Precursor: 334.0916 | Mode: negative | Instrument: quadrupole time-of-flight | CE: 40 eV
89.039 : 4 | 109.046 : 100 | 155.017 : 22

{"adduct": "[M-H]-", "candidate_formulas": "C17H18FNO3S (-0.8 ppm), C12H21F4NOS2 (-3.6 ppm), C10H15F2N7O2S (+3.8 ppm), C20H14FNO3 (+9.3 ppm); 74 CHNOPSFCl formulas within 10 ppm", "formula": "C17H18FNO3S", "smiles": "c1cc(C(C)NC(=O)Cc2cccc(F)c2)ccc1S(C)(=O)=O"}
